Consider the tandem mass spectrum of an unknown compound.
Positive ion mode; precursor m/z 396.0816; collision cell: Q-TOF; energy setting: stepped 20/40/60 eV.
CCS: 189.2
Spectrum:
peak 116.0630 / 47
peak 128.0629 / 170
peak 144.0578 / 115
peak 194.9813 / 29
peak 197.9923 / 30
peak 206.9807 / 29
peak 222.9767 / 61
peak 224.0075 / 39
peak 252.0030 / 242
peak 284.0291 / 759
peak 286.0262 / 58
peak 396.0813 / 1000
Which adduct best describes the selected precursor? [M+H]+. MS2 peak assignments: 284.0291 C12H15BrNO2+; 252.0030 C11H11BrNO+; 128.0629 C10H8+. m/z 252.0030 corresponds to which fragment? C11H11BrNO+. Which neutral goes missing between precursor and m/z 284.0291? C6H8O2. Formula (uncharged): C18H22BrNO4. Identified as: rac-methyl (3R,4S)-4-(4-bromophenyl)-1-[2-(oxolan-2-yl)acetyl]pyrrolidine-3-carboxylate. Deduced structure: c1cc(Br)ccc1C1CN(C(=O)CC2CCCO2)CC1C(=O)OC.
